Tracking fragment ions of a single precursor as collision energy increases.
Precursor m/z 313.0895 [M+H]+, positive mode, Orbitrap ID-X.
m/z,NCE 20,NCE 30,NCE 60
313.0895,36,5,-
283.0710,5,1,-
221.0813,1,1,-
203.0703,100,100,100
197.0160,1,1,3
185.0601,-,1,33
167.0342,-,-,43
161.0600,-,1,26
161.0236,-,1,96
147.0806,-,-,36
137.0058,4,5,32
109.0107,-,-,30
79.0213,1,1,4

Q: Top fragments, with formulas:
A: 203.0703 C12H11O3+; 185.0601 C12H9O2+; 161.0600 C10H9O2+; 161.0236 C9H5O3+; 147.0806 C10H11O+; 137.0058 C7H5OS+; 109.0107 C6H5S+
Q: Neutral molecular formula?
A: C18H16O3S
Q: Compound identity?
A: SYP-5
Q: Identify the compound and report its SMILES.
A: CC1(C)C=Cc2c(ccc(C(=O)C=Cc3cccs3)c2O)O1
